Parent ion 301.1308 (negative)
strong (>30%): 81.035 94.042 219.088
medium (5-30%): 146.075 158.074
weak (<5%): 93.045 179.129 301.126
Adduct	[M-H]-
Formula	C15H18N4O3
Precursor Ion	C15H17N4O3-
Smiles	Cc1ccoc1C(=O)NC1CCOCC1Nc1ccncn1
Instrument	Bruker timsTOF Pro 2
Collision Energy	40 eV
Ccs	173.0
